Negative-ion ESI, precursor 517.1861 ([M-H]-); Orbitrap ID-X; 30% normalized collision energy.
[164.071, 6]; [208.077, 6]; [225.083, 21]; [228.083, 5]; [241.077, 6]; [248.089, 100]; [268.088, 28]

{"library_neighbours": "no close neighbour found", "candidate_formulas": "C18H30F4N6O5S (-0.1 ppm), C26H26F4N4O3 (-1.4 ppm), C21H30ClF3N8S (-4.1 ppm), C23H36Cl2F4N2S (+4.1 ppm), C15H29ClF6N8O3 (-4.2 ppm); 205 CHNOPSFCl formulas within 5 ppm", "formula": "C26H26F4N4O3", "fragments": "225.083 C14H10FN2-, 164.071 C9H10NO2-", "groups": "amide, lactam, benzene ring, trifluoromethyl, aryl fluoride", "smiles": "c1ccccc1C1=NC(NC(=O)C(CCC(F)(F)F)C(CC2CC2)C(N)=O)C(=O)Nc2c(F)cccc21"}
